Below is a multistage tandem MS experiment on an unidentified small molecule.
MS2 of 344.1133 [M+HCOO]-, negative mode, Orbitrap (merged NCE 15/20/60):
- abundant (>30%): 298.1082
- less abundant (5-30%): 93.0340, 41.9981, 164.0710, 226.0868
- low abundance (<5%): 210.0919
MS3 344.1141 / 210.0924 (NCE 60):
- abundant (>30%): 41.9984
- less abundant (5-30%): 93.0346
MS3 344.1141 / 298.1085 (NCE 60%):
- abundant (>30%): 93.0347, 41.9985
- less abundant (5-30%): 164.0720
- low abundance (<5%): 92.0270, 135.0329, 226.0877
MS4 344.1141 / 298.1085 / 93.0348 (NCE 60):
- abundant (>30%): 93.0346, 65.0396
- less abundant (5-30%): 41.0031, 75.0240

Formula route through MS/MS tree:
C18H18NO6-, minus C4H6O5 gives C14H12NO-
C18H18NO6-, minus CH2O2 gives C17H16NO4-, minus C11H11NO3 gives C6H5O-
{"formula": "C17H17NO4", "smiles": "CCOc1ccc(C(=O)NCc2cccc(C(=O)O)c2)cc1"}
